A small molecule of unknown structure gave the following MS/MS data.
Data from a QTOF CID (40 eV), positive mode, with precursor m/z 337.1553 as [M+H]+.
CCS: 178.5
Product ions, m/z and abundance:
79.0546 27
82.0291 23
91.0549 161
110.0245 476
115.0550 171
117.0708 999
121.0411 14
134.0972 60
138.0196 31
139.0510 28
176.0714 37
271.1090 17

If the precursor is [M+H]+, then M = 337.1553 - 1.0073 = 336.1480 Da.
The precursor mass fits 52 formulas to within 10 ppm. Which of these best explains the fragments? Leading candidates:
C17H21FN2O4 -1.5 ppm, 99%
C20H20N2O3 +1.9 ppm, 100%
C15H21ClN6O +4.4 ppm, 98%
C14H21N6O2P +4.9 ppm, 98%
C13H17FN8O2 +6.5 ppm, 98%
Rather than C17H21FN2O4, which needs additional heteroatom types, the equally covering C20H20N2O3 is selected (+1.9 ppm, RDBE 12).
Peak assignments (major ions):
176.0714 C10H10NO2+, loss of C10H11NO
138.0196 C6H4NO3+, loss of C14H17N
134.0972 C9H12N+, loss of C11H9NO3
117.0708 C9H9+, loss of C11H12N2O3
115.0550 C9H7+, loss of C11H14N2O3
110.0245 C5H4NO2+, loss of C15H17NO
91.0549 C7H7+, loss of C13H14N2O3; benzyl/tropylium
Fragment-to-structure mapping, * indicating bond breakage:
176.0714 *CN1C(=O)C2C3C=CC(C3)C2C1=O
134.0972 *NCC1Cc2ccccc21
117.0708 *CC1Cc2ccccc21
115.0550 *CC1Cc2ccccc21
Taken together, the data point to O=C(CN1C(=O)C2C3C=CC(C3)C2C1=O)NCC1Cc2ccccc21 (C20H20N2O3).
